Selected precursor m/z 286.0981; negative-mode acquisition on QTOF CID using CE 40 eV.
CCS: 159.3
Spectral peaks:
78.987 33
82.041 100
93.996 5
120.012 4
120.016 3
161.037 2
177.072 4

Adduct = [M-H]-
Formula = C10H17N5O3S
Groups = sulfonamide, urea, piperidine, pyrazole
Smiles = CS(=O)(=O)N1CCC(NC(=O)Nc2cn[nH]c2)CC1
